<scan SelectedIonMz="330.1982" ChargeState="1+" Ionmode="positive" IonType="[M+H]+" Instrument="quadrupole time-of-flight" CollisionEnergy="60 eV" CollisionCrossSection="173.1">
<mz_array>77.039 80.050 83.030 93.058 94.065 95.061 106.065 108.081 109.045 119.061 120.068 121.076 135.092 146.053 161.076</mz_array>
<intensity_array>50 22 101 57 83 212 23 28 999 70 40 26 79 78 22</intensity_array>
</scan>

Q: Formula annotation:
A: C19H24FN3O
Q: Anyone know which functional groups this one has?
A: amide, benzene ring, pyrazole, aryl fluoride
Q: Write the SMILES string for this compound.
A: CC(CC(=O)N1CC(Cc2cnn(C)c2)C1)Cc1cccc(F)c1
